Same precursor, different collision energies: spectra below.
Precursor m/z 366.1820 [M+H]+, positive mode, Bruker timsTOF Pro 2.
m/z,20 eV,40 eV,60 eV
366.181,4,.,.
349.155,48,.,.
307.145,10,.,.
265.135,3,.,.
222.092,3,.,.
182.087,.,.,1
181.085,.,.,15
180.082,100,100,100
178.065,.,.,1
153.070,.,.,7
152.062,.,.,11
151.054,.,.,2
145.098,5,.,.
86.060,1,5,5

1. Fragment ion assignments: 349.155 C21H21N2O3+; 307.145 C19H19N2O2+; 180.082 C13H10N+
2. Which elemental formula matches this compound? C21H23N3O3
3. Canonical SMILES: c12ccccc1c1ccccc1n2CCC(=O)N1CCOCC1CC(N)=O
